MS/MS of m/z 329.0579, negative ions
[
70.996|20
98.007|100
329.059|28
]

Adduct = [M-H]-
Neutral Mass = 330.0650
Candidate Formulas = C14H13F3N2O2S (+0.6 ppm), C20H6N6 (-0.7 ppm), C11H14N4O6S (+5.4 ppm), C12H12F6N2S (+8.0 ppm); 98 CHNOPSFCl formulas within 10 ppm
Formula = C14H13F3N2O2S
Fragments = 98.007 C4H4NS-
Smiles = Cc1ncsc1C(=O)NCCc1ccc(OC(F)(F)F)cc1
Name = 4-methyl-N-{2-[4-(trifluoromethoxy)phenyl]ethyl}-1,3-thiazole-5-carboxamide
Instrument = Bruker timsTOF Pro 2
Collision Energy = 20 eV
Ccs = 174.0
